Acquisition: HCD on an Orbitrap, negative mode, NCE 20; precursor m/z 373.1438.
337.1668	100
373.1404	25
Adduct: [M+Cl]-
Neutral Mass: 338.1743
Formula: C19H22N4O2
Fragments: 337.1668 C19H21N4O2-
Rdbe: 11
Smiles: Cc1ccc2[nH]c(C(=O)NC3CCCc4c3cnn4CCO)cc2c1
